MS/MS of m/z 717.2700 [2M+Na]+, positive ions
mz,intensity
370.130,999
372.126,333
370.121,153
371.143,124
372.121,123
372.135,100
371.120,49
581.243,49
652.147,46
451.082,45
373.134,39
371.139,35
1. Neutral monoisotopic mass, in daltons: 347.1401
2. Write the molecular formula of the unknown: C18H22ClN3O2
3. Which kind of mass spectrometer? Bruker timsTOF Pro 2
4. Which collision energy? 20 eV
5. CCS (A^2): 258.6
